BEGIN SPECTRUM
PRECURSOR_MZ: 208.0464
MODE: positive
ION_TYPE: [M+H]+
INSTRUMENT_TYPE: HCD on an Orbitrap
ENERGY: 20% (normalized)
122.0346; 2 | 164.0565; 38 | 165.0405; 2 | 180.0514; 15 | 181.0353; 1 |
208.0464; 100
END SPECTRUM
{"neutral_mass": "207.0392", "precursor_ion": "C7H6N5O3+", "fragments": "180.0514 C6H6N5O2+, 164.0565 C6H6N5O+", "neutral_losses": "CO (carbon monoxide) to 180.0514, CO2 (carbon dioxide) to 164.0565", "formula": "C7H5N5O3", "rdbe": "8", "class": "Pteridines and derivatives", "np_class": "Alkaloids > Pseudoalkaloids", "groups": "carboxylic acid; pyrimidine", "smiles": "Nc1nc(=O)c2nc(C(=O)O)cnc2[nH]1", "name": "pterin-6-carboxylic acid"}
